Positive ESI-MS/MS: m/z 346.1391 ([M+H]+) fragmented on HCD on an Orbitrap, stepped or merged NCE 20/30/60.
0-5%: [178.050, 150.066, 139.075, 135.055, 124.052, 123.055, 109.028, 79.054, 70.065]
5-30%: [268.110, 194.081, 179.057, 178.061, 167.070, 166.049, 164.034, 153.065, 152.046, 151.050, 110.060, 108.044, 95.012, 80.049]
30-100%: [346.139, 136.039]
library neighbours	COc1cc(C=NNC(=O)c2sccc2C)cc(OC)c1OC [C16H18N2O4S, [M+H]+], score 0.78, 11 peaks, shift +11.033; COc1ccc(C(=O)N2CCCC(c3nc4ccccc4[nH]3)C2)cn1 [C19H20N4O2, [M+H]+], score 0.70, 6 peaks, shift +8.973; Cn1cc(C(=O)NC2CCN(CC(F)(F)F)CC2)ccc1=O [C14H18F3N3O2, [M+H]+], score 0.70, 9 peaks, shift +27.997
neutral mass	345.1325
formula	C17H19N3O5
groups	amide, methoxy, benzene ring, pyridine
smiles	COc1cc(OC)c(OC)cc1C=NNC(=O)c1ccc(=O)n(C)c1
